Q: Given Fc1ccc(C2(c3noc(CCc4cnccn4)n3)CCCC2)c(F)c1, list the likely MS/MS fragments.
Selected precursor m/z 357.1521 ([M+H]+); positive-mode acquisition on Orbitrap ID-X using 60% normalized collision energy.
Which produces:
(67.0539 0.05) (C5H7+), (80.0492 0.02), (97.0394 0.03) (C4H5N2O+), (107.0601 0.56) (C6H7N2+), (127.0352 1.00) (C7H5F2+), (135.0551 0.14) (C7H7N2O+), (206.0779 0.05)
